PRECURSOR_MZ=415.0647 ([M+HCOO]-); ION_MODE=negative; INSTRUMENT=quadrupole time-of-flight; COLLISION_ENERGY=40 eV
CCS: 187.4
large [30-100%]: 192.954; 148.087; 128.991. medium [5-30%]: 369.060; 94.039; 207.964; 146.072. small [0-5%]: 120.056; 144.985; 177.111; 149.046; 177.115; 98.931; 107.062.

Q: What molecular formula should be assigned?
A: C15H16ClFN4O2S
Q: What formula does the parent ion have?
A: C16H17ClFN4O4S-
Q: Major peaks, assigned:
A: 369.060 C15H15ClFN4O2S-; 207.964 C6H4ClFNO2S-; 192.954 C6H3ClFO2S-; 148.087 C8H10N3-; 128.991 C6H3ClF-
Q: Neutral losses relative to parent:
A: CH2O2 (formic acid from the adduct) to 369.060
Q: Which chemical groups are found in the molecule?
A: sulfonamide, benzene ring, piperidine, aryl fluoride, aryl chloride
Q: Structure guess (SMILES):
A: O=S(=O)(c1ccc(F)cc1Cl)N1CCC(Nc2cccnn2)CC1
Q: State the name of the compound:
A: N-[1-(2-chloro-4-fluorobenzenesulfonyl)piperidin-4-yl]pyridazin-3-amine
